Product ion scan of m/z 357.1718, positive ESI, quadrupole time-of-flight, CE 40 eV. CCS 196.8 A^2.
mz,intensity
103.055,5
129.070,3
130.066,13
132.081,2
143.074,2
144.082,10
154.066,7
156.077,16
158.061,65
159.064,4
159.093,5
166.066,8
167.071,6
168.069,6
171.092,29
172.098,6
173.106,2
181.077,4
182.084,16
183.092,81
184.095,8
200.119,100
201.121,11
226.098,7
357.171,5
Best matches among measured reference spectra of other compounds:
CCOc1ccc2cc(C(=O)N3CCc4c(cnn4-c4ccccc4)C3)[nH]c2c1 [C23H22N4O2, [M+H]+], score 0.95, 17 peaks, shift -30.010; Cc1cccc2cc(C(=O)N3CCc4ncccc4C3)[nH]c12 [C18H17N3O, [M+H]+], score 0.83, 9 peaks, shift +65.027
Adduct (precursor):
[M+H]+
Determine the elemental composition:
C22H20N4O
Identify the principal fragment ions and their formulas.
200.119 C12H14N3+; 183.092 C12H11N2+; 158.061 C10H8NO+
Give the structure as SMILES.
c1cccc(-n2ncc3c2CCN(C(=O)c2cc4ccc(C)cc4[nH]2)C3)c1
